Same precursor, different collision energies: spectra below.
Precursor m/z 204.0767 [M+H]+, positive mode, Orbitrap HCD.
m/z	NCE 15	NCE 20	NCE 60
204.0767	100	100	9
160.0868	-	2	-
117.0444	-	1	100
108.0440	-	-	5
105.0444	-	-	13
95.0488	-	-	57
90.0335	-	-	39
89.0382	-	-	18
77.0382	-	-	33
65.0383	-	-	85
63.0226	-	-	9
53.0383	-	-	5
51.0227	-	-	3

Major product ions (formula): 77.0382 C6H5+. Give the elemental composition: C10H9N3O2. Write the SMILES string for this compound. Cc1nc(C(=O)O)nn1-c1ccccc1.
